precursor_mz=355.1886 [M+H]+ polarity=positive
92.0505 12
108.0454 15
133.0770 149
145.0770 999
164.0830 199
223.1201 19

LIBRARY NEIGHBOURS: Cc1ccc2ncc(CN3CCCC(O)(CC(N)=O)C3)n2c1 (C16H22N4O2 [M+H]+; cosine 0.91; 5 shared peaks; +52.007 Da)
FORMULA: C18H22N6O2
PRECURSOR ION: C18H23N6O2+
SMILES: N(C(C)=O)C1(c2nc(C)no2)CCN(Cc2cnc3ccc(C)cn23)C1
INSTRUMENT: Bruker timsTOF Pro 2
COLLISION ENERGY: 40 eV
CCS: 186.0
